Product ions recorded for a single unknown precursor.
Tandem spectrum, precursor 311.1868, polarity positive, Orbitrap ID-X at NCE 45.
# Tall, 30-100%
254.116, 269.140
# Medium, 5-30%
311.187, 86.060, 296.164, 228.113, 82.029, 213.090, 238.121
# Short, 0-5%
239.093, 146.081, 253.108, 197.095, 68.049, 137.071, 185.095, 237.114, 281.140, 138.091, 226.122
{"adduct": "[M+H]+", "formula": "C18H22N4O", "smiles": "COc1ccccc1-c1c(C)nn2c(NC(C)C)cc(C)nc12"}
